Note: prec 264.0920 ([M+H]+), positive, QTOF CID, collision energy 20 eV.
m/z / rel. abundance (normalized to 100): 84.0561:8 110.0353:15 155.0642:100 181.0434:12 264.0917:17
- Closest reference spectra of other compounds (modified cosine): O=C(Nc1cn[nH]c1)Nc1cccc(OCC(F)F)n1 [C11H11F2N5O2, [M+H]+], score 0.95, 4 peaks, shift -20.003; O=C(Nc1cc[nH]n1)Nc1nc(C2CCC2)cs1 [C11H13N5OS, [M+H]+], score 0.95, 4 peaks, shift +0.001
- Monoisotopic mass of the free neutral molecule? 263.0841
- Candidate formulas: C11H13N5OS (+2.4 ppm), C6H8F3N9 (-2.9 ppm), C16H10FN3 (-4.4 ppm), C13H14ClN3O (+8.3 ppm); 20 CHNOPSFCl formulas within 10 ppm
- Molecular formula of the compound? C11H13N5OS
- Which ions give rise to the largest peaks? 181.0434 C8H9N2OS+, 155.0642 C7H11N2S+, 110.0353 C4H4N3O+, 84.0561 C3H6N3+
- What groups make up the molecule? urea, pyrazole, thiazole
- Deduced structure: O=C(Nc1ccn[nH]1)Nc1nc2c(s1)CCCC2
